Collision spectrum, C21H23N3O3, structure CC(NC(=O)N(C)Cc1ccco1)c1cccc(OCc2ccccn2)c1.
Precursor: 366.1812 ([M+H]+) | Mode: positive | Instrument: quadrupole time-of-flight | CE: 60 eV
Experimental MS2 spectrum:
mz_values = { 65.0389, 78.0337, 81.0338, 92.0498, 93.0576, 107.0497, 128.0624, 154.0651, 157.0659, 168.0803, 171.0810, 183.0686, 196.0763, 210.0916, 212.1066 };
intensity_values = { 5, 2, 44, 64, 100, 5, 2, 2, 3, 2, 4, 11, 10, 2, 3 };
